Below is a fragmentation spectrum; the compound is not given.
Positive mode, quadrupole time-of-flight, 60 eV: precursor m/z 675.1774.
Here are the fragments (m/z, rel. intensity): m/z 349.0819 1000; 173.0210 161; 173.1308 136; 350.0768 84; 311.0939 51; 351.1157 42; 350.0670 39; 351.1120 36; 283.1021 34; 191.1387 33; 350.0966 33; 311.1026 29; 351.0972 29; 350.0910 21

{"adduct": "[2M+Na]+", "formula": "C14H18N2O5S", "name": "methyl 4-[(3-carbamoylpiperidin-1-yl)sulfonyl]benzoate", "smiles": "COC(=O)c1ccc(S(=O)(=O)N2CCCC(C(N)=O)C2)cc1"}
